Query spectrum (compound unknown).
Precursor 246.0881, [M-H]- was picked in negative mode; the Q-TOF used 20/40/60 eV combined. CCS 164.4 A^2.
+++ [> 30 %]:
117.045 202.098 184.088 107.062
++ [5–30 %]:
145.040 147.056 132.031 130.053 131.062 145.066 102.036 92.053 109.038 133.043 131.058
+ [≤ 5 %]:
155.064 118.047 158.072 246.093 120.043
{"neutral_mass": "247.0957", "precursor_ion": "C12H12N3O3-", "fragments": "202.098 C11H12N3O-; 184.088 C11H10N3-; 147.056 C8H7N2O-; 145.040 C8H5N2O-; 117.045 C7H5N2-", "neutral_losses": "CO2 (carbon dioxide) to 202.098", "formula": "C12H13N3O3", "rdbe": "8", "groups": "carboxylic acid, secondary amine, aniline nitrogen, benzene ring, piperazine", "smiles": "C1CNCCN1c1nc2cccc(C(=O)O)c2o1"}
